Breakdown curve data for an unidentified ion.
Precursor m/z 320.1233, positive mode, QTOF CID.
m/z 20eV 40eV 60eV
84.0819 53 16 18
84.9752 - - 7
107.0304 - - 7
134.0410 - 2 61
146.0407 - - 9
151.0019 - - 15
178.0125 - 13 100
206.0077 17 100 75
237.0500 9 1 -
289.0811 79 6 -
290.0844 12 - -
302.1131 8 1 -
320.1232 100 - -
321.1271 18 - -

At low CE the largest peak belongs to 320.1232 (C16H19FN3OS+); by high CE, 178.0125 (C9H5FNS+) is largest.
adduct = [M+H]+
fragments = 289.0811 C15H14FN2OS+; 206.0077 C10H5FNOS+; 178.0125 C9H5FNS+; 84.0819 C5H10N+
formula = C16H18FN3OS
smiles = Fc1ccccc1-c1nc(C(=O)N2CCCC(NC)C2)cs1
